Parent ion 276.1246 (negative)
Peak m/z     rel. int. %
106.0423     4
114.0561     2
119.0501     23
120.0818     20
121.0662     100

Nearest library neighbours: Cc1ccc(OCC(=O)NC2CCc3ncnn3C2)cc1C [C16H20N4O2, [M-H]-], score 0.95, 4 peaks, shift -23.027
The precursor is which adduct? [M-H]-
So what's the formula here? C15H19NO4
Can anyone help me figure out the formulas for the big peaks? 121.0662 C8H9O-, 120.0818 C8H10N-, 119.0501 C8H7O-
Structure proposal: Cc1ccc(OCC(=O)N2CCC(C(=O)O)C2)cc1C
Which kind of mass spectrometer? Bruker timsTOF Pro 2
CE: 60 eV
